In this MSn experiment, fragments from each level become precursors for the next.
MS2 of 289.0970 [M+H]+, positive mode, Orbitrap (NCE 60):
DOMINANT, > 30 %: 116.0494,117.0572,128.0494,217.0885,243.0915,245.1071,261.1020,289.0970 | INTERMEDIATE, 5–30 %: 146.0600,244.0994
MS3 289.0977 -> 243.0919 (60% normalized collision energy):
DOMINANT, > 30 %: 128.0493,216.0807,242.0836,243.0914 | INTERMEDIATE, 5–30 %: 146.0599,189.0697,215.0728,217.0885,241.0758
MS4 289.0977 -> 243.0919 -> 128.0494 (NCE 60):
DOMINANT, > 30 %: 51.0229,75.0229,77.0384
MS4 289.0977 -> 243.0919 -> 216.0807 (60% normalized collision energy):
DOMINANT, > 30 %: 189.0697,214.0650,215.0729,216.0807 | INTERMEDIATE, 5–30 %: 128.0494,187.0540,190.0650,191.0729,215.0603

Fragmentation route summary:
C18H13N2O2+ -(CH2O2)-> C17H11N2+ -(C8H5N)-> C9H6N+
C18H13N2O2+ -(CH2O2)-> C17H11N2+ -(CHN)-> C16H10N+
What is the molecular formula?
C18H12N2O2
What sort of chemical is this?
Organoheterocyclic compounds > Quinolines and derivatives > Quinoline carboxylic acids
Which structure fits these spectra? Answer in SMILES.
O=C(O)c1cc(-c2c[nH]c3ccccc23)nc2ccccc12
Exam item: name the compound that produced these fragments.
2-(1H-indol-3-yl)quinoline-4-carboxylic acid
